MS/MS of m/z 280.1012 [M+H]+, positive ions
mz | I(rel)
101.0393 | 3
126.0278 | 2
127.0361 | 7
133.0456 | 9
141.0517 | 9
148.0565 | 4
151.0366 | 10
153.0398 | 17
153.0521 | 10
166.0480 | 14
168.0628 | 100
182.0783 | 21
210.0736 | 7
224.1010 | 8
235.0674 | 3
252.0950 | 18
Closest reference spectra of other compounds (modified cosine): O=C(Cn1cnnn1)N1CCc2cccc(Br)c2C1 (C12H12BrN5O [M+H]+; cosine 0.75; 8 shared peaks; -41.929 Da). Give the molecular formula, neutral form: C12H11F2N5O. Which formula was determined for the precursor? C12H12F2N5O+. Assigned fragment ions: 182.0783 C10H10F2N+, 168.0628 C9H8F2N+, 166.0480 C9H6F2N+, 153.0521 C9H7F2+, 153.0398 C8H5F2N+. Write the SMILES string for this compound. C(=O)(Cn1cnnn1)N1CCc2c(F)ccc(F)c2C1. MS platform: Bruker timsTOF Pro 2. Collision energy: stepped 20/40/60 eV. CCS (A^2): 252.6.
